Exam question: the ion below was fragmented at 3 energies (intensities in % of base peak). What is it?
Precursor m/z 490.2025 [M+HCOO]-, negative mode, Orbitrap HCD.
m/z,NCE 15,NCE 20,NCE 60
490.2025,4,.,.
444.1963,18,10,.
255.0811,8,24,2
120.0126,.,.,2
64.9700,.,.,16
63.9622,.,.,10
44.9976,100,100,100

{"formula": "C23H31N3O4S", "smiles": "COc1ccccc1N1CCN(S(=O)(=O)CCNC(=O)CCCc2ccccc2)CC1"}
